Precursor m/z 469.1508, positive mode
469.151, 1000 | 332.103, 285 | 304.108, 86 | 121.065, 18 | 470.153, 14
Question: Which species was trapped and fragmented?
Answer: [M+H]+
Question: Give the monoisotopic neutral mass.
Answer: 468.1434
Question: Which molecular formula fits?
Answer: C26H20N4O5
Question: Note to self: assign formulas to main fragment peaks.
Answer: 332.103 C19H14N3O3+, 304.108 C18H14N3O2+
Question: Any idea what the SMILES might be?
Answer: COc1ccc(-c2cc(=O)n3c4ccccc4n(CC(=O)Nc4ccc5c(c4)OCO5)c3n2)cc1
Question: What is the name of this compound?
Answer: N-(1,3-benzodioxol-5-yl)-2-[2-(4-methoxyphenyl)-4-oxopyrimido[1,2-a]benzimidazol-10(4H)-yl]acetamide
Question: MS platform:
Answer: Orbitrap ID-X
Question: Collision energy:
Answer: NCE 20
